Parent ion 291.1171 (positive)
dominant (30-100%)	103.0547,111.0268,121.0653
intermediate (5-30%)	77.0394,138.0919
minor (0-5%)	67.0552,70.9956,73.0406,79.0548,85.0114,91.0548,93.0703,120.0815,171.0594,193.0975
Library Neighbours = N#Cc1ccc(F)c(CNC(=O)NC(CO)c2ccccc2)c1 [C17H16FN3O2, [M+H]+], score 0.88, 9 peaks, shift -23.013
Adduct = [M+H]+
Candidate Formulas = C12H19FN2O3S (-0.8 ppm), C7H20ClFN6OS (+2.2 ppm), C15H18N2O2S (+3.2 ppm), C9H20F2N2O4S (-4.7 ppm), C8H18F3N4O2P (-7.3 ppm); 38 CHNOPSFCl formulas within 10 ppm
Formula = C15H18N2O2S
Fragments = 121.0653 C8H9O+; 111.0268 C6H7S+; 103.0547 C8H7+
Groups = alcohol; urea; benzene ring; thiophene
Name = 1-[(1S)-2-hydroxy-1-phenylethyl]-3-[(3-methylthiophen-2-yl)methyl]urea
Smiles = Cc1ccsc1CNC(=O)NC(CO)c1ccccc1
Instrument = Bruker timsTOF Pro 2
Collision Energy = stepped 20/40/60 eV
Ccs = 241.6
